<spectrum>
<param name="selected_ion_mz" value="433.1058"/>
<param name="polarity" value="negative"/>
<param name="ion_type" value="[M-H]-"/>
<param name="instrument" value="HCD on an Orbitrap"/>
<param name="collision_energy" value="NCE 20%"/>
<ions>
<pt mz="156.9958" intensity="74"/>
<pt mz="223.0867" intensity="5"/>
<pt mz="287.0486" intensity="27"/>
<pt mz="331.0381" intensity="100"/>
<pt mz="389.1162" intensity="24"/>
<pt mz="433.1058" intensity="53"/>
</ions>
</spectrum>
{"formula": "C20H22N2O7S", "smiles": "N(c1ccccc1C(=O)NCC(=O)O)S(=O)(=O)c1ccc(OC(=O)C(C)(C)C)cc1", "name": "Sivelestat"}
